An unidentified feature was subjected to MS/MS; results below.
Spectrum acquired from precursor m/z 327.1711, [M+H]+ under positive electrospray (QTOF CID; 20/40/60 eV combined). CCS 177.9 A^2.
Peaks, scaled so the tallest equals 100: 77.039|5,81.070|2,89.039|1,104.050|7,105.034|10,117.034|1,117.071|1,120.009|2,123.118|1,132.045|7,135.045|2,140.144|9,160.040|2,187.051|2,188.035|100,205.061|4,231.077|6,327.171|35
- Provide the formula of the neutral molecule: C19H22N2O3
- Structure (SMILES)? CC1CC2CCCCC2N1C(=O)c1ccc(-c2ccco2)[nH]c1=O
